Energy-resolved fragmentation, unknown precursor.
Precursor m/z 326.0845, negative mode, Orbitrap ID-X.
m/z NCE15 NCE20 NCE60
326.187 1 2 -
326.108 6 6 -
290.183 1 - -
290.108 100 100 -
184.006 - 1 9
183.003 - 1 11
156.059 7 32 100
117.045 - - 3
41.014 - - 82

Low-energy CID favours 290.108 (C13H16N5OS-), whereas high-energy CID favours 156.059 (C6H10N3S-).
1. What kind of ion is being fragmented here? [M+Cl]-
2. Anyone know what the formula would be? C13H17N5OS
3. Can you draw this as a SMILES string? n1cccc(CNC(=O)Nc2nc(C(C)(C)C)ns2)c1
